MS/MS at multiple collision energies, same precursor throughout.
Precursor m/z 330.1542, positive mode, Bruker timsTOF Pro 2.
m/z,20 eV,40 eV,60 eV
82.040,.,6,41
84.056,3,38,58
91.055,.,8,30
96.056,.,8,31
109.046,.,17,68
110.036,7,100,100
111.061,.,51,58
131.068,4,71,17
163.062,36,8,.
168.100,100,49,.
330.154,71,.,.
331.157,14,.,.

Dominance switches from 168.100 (C7H13F3N+) to 110.036 (C4H4N3O+) across the collision energy range.
Adduct: [M+H]+
Fragments: 168.100 C7H13F3N+; 163.062 C7H7N4O+; 131.068 C7H9F2+; 110.036 C4H4N3O+; 96.056 C4H6N3+; 84.056 C3H6N3+; 82.040 C3H4N3+
Formula: C14H18F3N5O
Smiles: N#CCCn1ccc(NC(=O)NC(C2CCCC2)C(F)(F)F)n1
Name: 3-[1-(2-cyanoethyl)-1H-pyrazol-3-yl]-1-(1-cyclopentyl-2,2,2-trifluoroethyl)urea
